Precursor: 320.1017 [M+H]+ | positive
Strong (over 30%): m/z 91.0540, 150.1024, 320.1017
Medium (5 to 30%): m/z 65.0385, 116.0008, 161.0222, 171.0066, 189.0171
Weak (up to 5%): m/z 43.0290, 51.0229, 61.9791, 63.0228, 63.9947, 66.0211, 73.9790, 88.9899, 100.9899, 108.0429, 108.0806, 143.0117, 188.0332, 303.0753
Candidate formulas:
C13H14ClN7O (-1.3 ppm), C10H17N5O5S (-1.9 ppm), C9H23FN3O2PS2 (-2.9 ppm), C16H12F3N3O (+3.7 ppm), C18H13N3O3 (-4.0 ppm); 32 CHNOPSFCl formulas within 5 ppm
Composition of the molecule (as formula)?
C13H14ClN7O
What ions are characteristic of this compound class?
91.0540 = benzyl/tropylium
Compound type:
Pyrazines
Enter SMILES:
c1(Cl)nc(C(=O)NC(N)=NCc2ccccc2)c(N)nc1N
Record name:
Benzamil
MS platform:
Orbitrap ID-X, MSn scans merged into one pseudo-MS2
CE:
stepped or merged NCE 20/30/40/60
